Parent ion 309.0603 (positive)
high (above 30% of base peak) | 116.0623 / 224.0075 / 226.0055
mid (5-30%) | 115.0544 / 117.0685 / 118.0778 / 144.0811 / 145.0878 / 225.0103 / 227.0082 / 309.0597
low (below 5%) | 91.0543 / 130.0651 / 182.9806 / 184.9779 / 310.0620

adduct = [M+H]+
formula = C14H17BrN2O
fragments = 224.0075 C10H11BrN+; 144.0811 C10H10N+; 116.0623 C9H8+
smiles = O=C(CN1CCc2c(Br)cccc2C1)NC1CC1
instrument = Bruker timsTOF Pro 2
collision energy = 20/40/60 eV combined
ccs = 164.9
